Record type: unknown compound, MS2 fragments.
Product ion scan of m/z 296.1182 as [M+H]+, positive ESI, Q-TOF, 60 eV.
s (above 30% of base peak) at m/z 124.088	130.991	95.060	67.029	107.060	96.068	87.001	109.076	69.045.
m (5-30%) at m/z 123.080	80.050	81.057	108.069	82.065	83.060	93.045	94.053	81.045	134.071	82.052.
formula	C12H17N5O2S
smiles	Cc1cc(C)nc(NS(=O)(=O)c2cn(C(C)C)cn2)n1
